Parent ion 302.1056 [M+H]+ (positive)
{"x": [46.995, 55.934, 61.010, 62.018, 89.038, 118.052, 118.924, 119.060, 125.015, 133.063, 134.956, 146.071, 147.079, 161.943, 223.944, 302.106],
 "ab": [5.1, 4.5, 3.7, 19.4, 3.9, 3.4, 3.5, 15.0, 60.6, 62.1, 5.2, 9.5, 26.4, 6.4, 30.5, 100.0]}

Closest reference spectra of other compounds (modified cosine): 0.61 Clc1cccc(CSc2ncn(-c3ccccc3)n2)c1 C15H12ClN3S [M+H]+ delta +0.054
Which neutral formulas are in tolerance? C9H15F4N5S (-0.4 ppm), C16H16ClN3O (+0.4 ppm), C13H17ClFN3O2 (-3.4 ppm), C11H16ClF4N3 (+4.8 ppm); 17 CHNOPSFCl formulas within 5 ppm
Write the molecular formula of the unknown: C16H16ClN3O
Anyone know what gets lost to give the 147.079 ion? C8H8ClO
Connectivity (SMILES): OCCNc1nc2ccccc2n1Cc1cccc(Cl)c1
Instrument: Orbitrap ID-X
Collision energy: merged NCE 20/45/60
